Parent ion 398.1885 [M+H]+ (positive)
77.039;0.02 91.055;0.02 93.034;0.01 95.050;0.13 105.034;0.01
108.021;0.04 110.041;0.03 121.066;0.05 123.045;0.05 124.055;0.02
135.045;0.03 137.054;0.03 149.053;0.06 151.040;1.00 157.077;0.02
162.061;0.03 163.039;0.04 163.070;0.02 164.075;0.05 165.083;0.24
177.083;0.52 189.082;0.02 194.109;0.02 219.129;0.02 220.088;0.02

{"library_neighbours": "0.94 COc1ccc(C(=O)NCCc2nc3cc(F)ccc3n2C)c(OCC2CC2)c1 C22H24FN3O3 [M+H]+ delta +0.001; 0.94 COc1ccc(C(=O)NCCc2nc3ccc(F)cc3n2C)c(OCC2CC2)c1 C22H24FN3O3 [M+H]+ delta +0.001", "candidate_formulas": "C17H27F4N3OS (+0.3 ppm), C16H29ClF5NO2 (+1.3 ppm), C22H24FN3O3 (+2.7 ppm), C19H28ClF4NO (+4.2 ppm), C17H33ClNO5P (+6.9 ppm); 86 CHNOPSFCl formulas within 10 ppm", "formula": "C22H24FN3O3", "precursor_ion": "C22H25FN3O3+", "fragments": "177.083 C10H10FN2+, 165.083 C9H10FN2+, 164.075 C9H9FN2+, 163.039 C9H7O3+, 162.061 C9H7FN2+, 151.040 C8H7O3+, 149.053 C8H6FN2+", "groups": "amide, methoxy, benzene ring, imidazole, aryl fluoride", "smiles": "COc1ccc(C(=O)NCCc2nc3c(F)cccc3n2C)c(OCC2CC2)c1", "instrument": "Bruker timsTOF Pro 2", "collision_energy": "60 eV", "ccs": "199.5"}
